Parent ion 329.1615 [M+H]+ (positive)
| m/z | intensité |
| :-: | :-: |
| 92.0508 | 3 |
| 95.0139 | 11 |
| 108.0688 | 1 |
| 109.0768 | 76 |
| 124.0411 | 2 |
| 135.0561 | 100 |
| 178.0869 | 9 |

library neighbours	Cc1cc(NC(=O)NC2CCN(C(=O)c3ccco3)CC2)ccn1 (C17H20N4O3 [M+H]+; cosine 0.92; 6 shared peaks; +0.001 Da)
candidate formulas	C16H28Cl2F2 (+1.9 ppm), C17H20N4O3 (+2.1 ppm), C10H25N4O6P (+9.3 ppm); 43 CHNOPSFCl formulas within 10 ppm
formula	C17H20N4O3
rdbe	10
smiles	Cc1cnccc1NC(=O)NC1CCN(C(=O)c2ccco2)CC1
instrument	Bruker timsTOF Pro 2
collision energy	40 eV
ccs	176.7
